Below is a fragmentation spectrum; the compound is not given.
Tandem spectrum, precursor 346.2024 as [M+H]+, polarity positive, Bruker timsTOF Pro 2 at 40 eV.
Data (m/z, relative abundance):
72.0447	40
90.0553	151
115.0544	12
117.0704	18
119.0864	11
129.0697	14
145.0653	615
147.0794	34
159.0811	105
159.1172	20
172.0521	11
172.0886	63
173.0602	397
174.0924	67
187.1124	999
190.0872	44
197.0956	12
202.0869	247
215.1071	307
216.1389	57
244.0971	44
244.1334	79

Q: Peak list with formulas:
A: 244.1334 C15H18NO2+, 215.1071 C14H15O2+, 202.0869 C12H12NO2+, 187.1124 C13H15O+, 173.0602 C11H9O2+, 159.0811 C11H11O+, 145.0653 C10H9O+, 90.0553 C3H8NO2+
Q: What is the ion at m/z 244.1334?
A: C15H18NO2+
Q: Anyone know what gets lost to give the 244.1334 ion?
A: C5H10O2
Q: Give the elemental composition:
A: C20H27NO4
Q: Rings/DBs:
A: 8
Q: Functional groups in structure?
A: ester; amide; benzene ring; furan
Q: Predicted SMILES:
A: Cc1cc2occ(CC(=O)NCCC(=O)OC(C)C)c2cc1C(C)C
